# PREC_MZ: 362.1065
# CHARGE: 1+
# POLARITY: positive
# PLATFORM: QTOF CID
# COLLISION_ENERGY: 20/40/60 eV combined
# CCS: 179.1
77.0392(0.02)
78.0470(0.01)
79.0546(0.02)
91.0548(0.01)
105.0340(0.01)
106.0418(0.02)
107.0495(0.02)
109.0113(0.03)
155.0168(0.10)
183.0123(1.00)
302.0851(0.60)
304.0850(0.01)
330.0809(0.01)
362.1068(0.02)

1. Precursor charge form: [M+H]+
2. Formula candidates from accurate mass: C18H19NO5S (+2.3 ppm), C10H24ClN5O3S2 (-4.7 ppm), C8H18ClF2N9OS (-5.4 ppm), C18H20ClN3OS (-6.5 ppm), C10H18ClF2N5O5 (+7.7 ppm); 97 CHNOPSFCl formulas within 10 ppm
3. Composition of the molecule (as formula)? C18H19NO5S
4. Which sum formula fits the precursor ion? C18H20NO5S+
5. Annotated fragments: 302.0851 C16H16NO3S+, 183.0123 C8H7O3S+, 155.0168 C7H7O2S+
6. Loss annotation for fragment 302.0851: C2H4O2
7. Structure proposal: c1ccc(CC(NC(=O)c2cccc(S(C)(=O)=O)c2)C(=O)OC)cc1
8. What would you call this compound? methyl 2-[(3-methanesulfonylphenyl)formamido]-3-phenylpropanoate
